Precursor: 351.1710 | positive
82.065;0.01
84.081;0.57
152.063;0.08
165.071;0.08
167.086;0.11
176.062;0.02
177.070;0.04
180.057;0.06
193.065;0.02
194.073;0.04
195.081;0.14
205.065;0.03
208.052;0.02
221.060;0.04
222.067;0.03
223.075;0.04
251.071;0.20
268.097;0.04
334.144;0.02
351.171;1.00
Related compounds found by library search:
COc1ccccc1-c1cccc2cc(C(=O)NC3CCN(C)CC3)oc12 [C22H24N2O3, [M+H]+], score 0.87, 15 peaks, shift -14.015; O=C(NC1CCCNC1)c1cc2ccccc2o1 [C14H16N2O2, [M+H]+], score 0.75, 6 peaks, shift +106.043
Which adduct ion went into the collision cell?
[M+H]+
If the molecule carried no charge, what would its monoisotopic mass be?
350.1630
Which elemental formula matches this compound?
C21H22N2O3
What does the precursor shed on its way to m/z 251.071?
C5H12N2
Total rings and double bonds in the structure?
12
What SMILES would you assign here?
COc1ccccc1-c1cccc2cc(C(=O)NC3CCNCC3)oc12
Instrument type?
Bruker timsTOF Pro 2
Collision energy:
20/40/60 eV combined
CCS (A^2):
191.8
